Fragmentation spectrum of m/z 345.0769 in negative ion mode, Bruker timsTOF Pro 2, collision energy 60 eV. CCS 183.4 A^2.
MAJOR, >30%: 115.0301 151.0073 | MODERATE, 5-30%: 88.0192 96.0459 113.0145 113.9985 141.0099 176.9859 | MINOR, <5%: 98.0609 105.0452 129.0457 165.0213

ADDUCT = [M-H]-
FORMULA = C16H15ClN4O3
SMILES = Cc1noc(C)c1CN(C)C(=O)C(=O)Nc1ccc(C#N)c(Cl)c1
